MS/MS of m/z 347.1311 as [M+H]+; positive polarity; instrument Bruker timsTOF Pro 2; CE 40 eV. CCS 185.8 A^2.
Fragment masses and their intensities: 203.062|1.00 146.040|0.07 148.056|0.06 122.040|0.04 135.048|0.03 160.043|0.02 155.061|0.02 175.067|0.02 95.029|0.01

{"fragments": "203.062 C11H8FN2O+, 146.040 C9H5FN+", "formula": "C20H15FN4O", "rdbe": "15", "smiles": "C1CN(C(=O)c2nn(-c3ccc(F)cc3)cc2C)c2cc(C#N)ccc21"}
